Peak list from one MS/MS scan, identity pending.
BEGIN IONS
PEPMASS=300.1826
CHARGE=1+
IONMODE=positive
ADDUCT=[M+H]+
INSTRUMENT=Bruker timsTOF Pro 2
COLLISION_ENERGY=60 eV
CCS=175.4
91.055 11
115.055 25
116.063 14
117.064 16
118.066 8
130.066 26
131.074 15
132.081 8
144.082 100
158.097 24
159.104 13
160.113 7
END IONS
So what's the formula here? C16H21N5O
Which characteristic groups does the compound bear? amide, aniline nitrogen, benzene ring
Molecule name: 1-[4-(dimethylamino)phenyl]-N-[1-(1H-1,2,4-triazol-3-yl)ethyl]cyclopropane-1-carboxamide
SMILES: CC(NC(=O)C1(c2ccc(N(C)C)cc2)CC1)c1nc[nH]n1
